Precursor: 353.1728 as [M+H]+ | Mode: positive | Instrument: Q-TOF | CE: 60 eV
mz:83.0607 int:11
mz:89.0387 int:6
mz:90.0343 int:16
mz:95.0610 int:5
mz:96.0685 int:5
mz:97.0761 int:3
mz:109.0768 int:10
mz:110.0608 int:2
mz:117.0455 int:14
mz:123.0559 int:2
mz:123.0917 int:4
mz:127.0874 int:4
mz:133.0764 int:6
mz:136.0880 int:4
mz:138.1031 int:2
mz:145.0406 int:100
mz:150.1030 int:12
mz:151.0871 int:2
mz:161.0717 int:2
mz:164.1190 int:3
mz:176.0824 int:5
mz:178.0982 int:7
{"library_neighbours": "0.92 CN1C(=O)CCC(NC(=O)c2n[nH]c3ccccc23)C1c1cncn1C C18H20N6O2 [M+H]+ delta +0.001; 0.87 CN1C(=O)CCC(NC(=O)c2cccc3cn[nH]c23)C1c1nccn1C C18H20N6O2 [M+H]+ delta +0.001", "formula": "C18H20N6O2", "groups": "amide; lactam; benzene ring; imidazole; pyrazole", "name": "N-[(2R,3R)-1-methyl-2-(1-methyl-1H-imidazol-2-yl)-6-oxopiperidin-3-yl]-1H-indazole-3-carboxamide", "smiles": "N(C(=O)c1n[nH]c2ccccc12)C1CCC(=O)N(C)C1c1nccn1C"}
